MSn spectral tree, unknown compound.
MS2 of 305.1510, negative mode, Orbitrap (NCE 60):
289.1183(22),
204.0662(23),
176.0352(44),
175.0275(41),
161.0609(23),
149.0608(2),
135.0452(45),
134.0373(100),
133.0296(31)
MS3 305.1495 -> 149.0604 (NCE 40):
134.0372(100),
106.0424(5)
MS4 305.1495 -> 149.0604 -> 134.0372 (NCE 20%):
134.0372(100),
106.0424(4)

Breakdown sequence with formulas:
C16H21N2O4- -(C7H12N2O2)-> C9H9O2- -(CH3)-> C8H6O2-
- Which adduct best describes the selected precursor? [M-H]-
- Which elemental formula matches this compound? C16H22N2O4
- Chemical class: Phenylpropanoids and polyketides > Cinnamic acids and derivatives > Hydroxycinnamic acids and derivatives
- Assigned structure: O=C(C=Cc1ccc(O)c(OC)c1)NCCCCNC(C)=O
- Which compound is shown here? (E)-N-(4-acetamidobutyl)-3-(4-hydroxy-3-methoxyphenyl)prop-2-enamide
